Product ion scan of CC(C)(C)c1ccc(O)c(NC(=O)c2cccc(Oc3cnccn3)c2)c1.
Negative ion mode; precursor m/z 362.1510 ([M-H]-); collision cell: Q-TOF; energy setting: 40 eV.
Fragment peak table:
       m/z  intensité attribution
--------------------------------
    95.025         13   C4H3N2O-
   164.108         12  C10H14NO-
   174.056         13  C10H8NO2-
   175.064         18  C10H9NO2-
   190.088        100 C11H12NO2-
   198.044          4 C11H6N2O2-
   304.122          5
   328.110          5 C20H14N3O2-
   344.141          8 C21H18N3O2-
   346.119          3 C20H16N3O3-
   362.152         15 C21H20N3O3-
CCS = 199.7
